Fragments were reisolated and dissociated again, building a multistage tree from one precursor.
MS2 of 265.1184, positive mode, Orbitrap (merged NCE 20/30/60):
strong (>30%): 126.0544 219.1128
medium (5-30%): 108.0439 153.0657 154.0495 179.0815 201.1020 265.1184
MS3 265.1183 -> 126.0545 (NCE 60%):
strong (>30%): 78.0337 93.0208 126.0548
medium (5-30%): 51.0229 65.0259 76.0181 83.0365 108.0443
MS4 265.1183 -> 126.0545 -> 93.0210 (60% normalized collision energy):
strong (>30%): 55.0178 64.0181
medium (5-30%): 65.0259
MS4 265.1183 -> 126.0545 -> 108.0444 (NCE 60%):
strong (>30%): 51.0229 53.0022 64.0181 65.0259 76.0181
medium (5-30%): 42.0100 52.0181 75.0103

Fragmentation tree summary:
C13H17N2O4+ -(C7H9NO2)-> C6H8NO2+ -(CH5O)-> C5H3NO+
C13H17N2O4+ -(C7H9NO2)-> C6H8NO2+ -(H2O)-> C6H6NO+
1. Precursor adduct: [M+H]+
2. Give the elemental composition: C13H16N2O4
3. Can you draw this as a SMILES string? COc1ccnc(C(=O)NC(CC2CC2)C(=O)O)c1
